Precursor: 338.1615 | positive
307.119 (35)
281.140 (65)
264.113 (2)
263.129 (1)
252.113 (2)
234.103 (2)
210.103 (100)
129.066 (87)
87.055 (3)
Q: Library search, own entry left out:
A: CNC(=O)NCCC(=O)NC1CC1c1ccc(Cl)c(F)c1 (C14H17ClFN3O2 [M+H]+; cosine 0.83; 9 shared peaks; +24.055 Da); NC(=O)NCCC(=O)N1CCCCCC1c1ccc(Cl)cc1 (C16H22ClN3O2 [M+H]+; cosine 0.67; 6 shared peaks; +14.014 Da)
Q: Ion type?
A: [M+H]+
Q: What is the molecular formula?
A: C18H19N5O2
Q: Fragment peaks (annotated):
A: 307.119 C17H15N4O2+; 281.140 C16H17N4O+; 210.103 C13H12N3+; 129.066 C5H9N2O2+
Q: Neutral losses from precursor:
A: CH5N (methylamine) to 307.119
Q: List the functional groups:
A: amide; urea; benzene ring; pyrazole
Q: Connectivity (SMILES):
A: CNC(=O)NCCC(=O)Nc1ccc(-n2ncc3ccccc32)cc1
Q: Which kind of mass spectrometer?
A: Orbitrap ID-X
Q: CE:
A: NCE 20
